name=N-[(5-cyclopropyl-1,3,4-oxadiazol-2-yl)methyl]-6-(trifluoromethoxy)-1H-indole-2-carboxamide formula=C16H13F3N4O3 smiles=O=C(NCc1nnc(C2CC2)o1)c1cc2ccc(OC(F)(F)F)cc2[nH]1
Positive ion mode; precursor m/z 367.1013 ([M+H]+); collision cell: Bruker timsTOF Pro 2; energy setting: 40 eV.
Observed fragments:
173.0218=0.118;200.0324=0.182 C9H5F3NO+;228.0273=1.000 C10H5F3NO2+
